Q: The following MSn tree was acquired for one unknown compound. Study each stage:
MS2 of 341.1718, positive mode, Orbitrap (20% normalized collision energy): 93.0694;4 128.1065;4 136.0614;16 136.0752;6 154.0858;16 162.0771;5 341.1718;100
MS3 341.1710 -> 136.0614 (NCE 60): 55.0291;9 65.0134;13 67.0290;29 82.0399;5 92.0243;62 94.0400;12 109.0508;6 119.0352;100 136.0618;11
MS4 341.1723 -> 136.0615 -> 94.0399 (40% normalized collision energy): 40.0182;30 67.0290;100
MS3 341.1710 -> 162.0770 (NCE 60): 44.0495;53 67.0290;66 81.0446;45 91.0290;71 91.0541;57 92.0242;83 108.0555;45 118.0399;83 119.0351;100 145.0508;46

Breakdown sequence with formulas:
C17H21N6O2+ -(C12H15NO2)-> C5H6N5+ -(CH2N2)-> C4H4N3+
C17H21N6O2+ -(C10H13NO2)-> C7H8N5+
Name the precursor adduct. [M+H]+
Give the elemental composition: C17H20N6O2
Structure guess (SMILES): COc1c(C)ccc(NC(=O)C(C)n2cnc3c(N)ncnc32)c1C
Identified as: 2-(6-amino-9H-purin-9-yl)-N-(3-methoxy-2,4-dimethylphenyl)propanamide
